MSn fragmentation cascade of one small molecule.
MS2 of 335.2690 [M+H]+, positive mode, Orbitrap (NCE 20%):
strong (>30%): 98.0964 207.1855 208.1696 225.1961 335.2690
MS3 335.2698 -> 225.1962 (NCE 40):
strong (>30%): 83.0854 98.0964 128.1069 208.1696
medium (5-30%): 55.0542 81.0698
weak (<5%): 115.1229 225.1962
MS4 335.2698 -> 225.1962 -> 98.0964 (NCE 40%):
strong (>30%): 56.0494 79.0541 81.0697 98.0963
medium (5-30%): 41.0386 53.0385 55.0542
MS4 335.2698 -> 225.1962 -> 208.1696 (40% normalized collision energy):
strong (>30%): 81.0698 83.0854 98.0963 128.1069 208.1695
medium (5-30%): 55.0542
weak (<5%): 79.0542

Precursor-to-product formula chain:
C20H35N2O2+ -(C7H10O)-> C13H25N2O+ -(C7H13NO)-> C6H12N+
C20H35N2O2+ -(C7H10O)-> C13H25N2O+ -(H3N)-> C13H22NO+
1. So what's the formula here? C20H34N2O2
2. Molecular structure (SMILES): O=C(NC1CCCCC1NC(=O)C1CCCCC1)C1CCCCC1
